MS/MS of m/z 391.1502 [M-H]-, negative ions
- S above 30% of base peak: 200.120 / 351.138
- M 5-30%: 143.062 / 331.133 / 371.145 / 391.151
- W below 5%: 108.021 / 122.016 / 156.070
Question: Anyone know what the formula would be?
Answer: C18H19F3N6O
Question: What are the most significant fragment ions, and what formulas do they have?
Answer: 371.145 C18H17F2N6O-; 351.138 C18H16FN6O-; 143.062 C9H7N2-
Question: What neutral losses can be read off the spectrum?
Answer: FH (hydrogen fluoride) to 371.145
Question: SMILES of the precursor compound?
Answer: O=C(Nc1cnn(CC(F)(F)F)c1)N1CCC(c2c[nH]c3ncccc23)CC1
Question: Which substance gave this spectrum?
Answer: 4-{1H-pyrrolo[2,3-b]pyridin-3-yl}-N-[1-(2,2,2-trifluoroethyl)-1H-pyrazol-4-yl]piperidine-1-carboxamide
Question: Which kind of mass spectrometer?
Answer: Bruker timsTOF Pro 2
Question: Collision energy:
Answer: stepped 20/40/60 eV
Question: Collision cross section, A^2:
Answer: 198.5
